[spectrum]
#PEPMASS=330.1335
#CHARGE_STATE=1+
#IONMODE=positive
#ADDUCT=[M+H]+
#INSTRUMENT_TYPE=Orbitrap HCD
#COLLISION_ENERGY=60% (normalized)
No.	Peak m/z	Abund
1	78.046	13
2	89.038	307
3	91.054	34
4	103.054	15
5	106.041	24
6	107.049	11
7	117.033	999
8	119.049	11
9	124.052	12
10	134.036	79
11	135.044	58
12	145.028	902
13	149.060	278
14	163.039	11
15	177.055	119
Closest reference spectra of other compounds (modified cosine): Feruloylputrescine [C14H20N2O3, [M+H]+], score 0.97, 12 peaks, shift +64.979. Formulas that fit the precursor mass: C18H19NO5 (-0.3 ppm), C13H20ClN5O3 (+2.3 ppm), C12H20N5O4P (+2.8 ppm), C13H28ClNO2S2 (+3.7 ppm); 24 CHNOPSFCl formulas within 5 ppm. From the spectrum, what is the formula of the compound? C18H19NO5. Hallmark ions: 177.055 = feruloyl acylium, 91.054 = benzyl/tropylium. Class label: Phenylpropanoids and polyketides > Cinnamic acids and derivatives > Hydroxycinnamic acids and derivatives. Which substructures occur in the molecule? amide, phenol, alcohol, methoxy, benzene ring. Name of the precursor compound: N-trans-Feruloyloctopamine. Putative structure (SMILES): COc1cc(C=CC(=O)NCC(O)c2ccc(O)cc2)ccc1O. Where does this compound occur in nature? Solanum melongena, Caroxylon tetrandrum, Solanum tuberosum, Antidesma pentandrum and 1 more.
